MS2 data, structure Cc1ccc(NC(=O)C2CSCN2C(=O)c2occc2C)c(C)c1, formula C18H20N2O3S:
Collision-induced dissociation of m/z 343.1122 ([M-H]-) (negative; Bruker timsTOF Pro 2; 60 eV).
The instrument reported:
81.034 16 C5H5O-
84.976 100 C3HOS-
119.050 11 C8H7O-
120.082 23 C8H10N-
146.063 8
197.026 11
Collision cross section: 191.7
